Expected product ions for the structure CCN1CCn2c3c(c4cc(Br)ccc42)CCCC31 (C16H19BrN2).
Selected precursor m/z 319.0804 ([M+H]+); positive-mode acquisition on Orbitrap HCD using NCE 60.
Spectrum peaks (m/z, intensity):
strong (>30%): 184.1124 196.1123
medium (5-30%): 169.0888 168.0810 197.1201 182.0967 170.0967 167.0732 156.0808
weak (<5%): 276.0394 220.9840 248.0077 225.1393 143.0730 56.0494
